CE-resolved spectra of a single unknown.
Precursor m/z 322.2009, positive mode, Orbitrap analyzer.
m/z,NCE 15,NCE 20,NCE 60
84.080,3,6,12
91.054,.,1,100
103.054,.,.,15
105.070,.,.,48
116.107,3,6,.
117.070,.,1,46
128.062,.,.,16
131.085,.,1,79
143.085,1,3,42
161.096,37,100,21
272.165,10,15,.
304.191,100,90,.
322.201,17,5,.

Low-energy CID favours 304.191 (C18H26NO3+), whereas high-energy CID favours 91.054 (C7H7+).
Question: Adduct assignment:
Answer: [M+H]+
Question: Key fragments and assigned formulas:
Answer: 304.191 C18H26NO3+, 272.165 C17H22NO2+, 161.096 C11H13O+, 143.085 C11H11+, 131.085 C10H11+, 128.062 C10H8+, 117.070 C9H9+, 105.070 C8H9+
Question: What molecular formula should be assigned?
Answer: C18H27NO4
Question: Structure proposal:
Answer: COCCC(C)(O)CNC(=O)C1(c2ccccc2)CCOCC1
